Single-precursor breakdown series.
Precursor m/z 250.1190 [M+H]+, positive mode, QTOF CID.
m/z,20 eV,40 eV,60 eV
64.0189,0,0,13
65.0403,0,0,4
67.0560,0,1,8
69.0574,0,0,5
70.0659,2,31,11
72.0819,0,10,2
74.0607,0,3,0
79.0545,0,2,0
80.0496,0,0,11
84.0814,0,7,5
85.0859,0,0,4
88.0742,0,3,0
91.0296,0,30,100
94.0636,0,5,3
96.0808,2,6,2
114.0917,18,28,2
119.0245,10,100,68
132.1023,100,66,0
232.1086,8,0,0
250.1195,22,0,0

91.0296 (C5H3N2+) becomes the base peak at high energy, while 132.1023 (C6H14NO2+) holds that role at low energy.
{"formula": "C12H15N3O3", "smiles": "CC1CN(C(=O)c2cc(C#N)c[nH]2)CC(CO)O1"}
